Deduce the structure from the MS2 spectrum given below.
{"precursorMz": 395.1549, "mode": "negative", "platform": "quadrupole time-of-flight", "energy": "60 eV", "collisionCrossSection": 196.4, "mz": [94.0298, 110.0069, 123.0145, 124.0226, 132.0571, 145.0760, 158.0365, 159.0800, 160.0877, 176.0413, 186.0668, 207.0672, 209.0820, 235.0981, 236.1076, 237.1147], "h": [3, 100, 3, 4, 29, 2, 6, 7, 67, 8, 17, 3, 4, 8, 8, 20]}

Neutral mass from [M-H]-: 395.1549 + 1.0073 = 396.1622 Da.
Formula: C21H24N4O2S, +0.5 ppm, RDBE 12 (one of 120 candidates at 10 ppm).
Can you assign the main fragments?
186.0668 C10H8N3O-, loss of C11H15NOS
160.0877 C9H10N3-, loss of C12H13NO2S
124.0226 C6H6NS-, loss of C15H17N3O2
123.0145 C6H5NS-, loss of C15H18N3O2
110.0069 C5H4NS-, loss of C16H19N3O2
Proposed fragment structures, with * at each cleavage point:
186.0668 *C(=O)Nc1c(C#N)c2c(n1*)CCCC2
160.0877 *Nc1c(C#N)c2c(n1*)CCCC2
124.0226 *CSc1ccccn1
123.0145 *CSc1ccccn1
Annotation: n1ccccc1SCC(=O)Nc1c(C#N)c2c(n1CC1CCCO1)CCCC2, C21H24N4O2S
